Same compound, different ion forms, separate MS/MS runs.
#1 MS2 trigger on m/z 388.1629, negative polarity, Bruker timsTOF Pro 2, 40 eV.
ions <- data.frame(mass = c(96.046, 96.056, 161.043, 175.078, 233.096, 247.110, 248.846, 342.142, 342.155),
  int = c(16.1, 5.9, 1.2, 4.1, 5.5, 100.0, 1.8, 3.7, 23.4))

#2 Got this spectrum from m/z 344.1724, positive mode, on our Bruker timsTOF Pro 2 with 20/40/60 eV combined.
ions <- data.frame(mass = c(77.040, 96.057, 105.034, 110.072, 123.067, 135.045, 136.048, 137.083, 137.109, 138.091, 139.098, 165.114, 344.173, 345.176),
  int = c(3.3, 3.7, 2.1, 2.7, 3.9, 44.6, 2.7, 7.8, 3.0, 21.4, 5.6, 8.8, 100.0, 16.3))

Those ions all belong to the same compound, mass 343.1647 from 388.1629 as [M+HCOO]-; 343.1651 from 344.1724 as [M+H]+.
Chemical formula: C17H21N5O3. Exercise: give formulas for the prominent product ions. from the [M+H]+ precursor, 165.114 C8H13N4+; 137.083 C6H9N4+; 135.045 C8H7O2+; 123.067 C5H7N4+; 96.057 C4H6N3+. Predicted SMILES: Cc1nnc2n1CCN(C(C)C(=O)NCc1ccc3c(c1)OCO3)C2.
